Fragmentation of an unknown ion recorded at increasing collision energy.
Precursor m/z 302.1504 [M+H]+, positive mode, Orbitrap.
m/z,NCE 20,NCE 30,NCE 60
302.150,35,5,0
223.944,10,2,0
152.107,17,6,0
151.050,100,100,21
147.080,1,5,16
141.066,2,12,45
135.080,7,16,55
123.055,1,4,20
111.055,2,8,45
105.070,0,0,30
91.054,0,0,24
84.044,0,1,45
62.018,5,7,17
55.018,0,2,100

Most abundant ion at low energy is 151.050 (C7H7N2O2+); at high energy it is 55.018 (C3H3O+).
Product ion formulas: 152.107 C9H14NO+; 151.050 C7H7N2O2+; 147.080 C10H11O+; 135.080 C9H11O+; 123.055 C6H7N2O+; 111.055 C5H7N2O+; 105.070 C8H9+; 91.054 C7H7+
Neutral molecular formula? C16H19N3O3
What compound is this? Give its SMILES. COc1ccccc1CCNC(=O)Cn1cnc(C)cc1=O
